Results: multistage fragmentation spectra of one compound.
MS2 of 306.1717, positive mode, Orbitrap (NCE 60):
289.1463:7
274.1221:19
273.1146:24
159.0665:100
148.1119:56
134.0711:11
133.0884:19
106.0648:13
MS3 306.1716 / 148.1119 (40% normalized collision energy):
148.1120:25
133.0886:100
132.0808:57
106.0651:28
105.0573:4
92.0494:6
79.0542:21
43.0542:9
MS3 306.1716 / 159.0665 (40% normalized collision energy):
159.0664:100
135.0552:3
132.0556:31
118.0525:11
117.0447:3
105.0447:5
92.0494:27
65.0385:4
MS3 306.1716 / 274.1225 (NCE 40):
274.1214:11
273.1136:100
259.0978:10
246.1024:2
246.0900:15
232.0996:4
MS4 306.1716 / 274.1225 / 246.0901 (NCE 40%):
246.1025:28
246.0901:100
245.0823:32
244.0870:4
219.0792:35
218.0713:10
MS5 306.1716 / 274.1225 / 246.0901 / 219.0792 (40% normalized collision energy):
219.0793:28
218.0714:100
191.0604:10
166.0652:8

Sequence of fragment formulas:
C18H20N5+, minus C10H13N gives C8H7N4+
C18H20N5+, minus CH6N gives C17H14N4+, minus C2H4 gives C15H10N4+, minus CHN gives C14H9N3+
ADDUCT: [M+H]+
FORMULA: C18H19N5
SMILES: c1cccc2nc3n(c12)C(c1ccc(C(C)C)cc1)N=C(N)N3
